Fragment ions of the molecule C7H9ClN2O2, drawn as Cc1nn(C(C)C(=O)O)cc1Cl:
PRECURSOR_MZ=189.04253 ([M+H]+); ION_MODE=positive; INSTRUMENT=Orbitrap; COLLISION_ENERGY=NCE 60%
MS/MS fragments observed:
[143.03675[100.0%];117.02105[53.9%];108.06781[24.1%];107.06003[28.4%];102.01018[24.7%];81.05693[17.2%];80.04911[42.6%];75.99451[27.2%];74.99925[31.1%];67.04130[93.7%];54.03358[23.0%];42.03367[19.3%]]
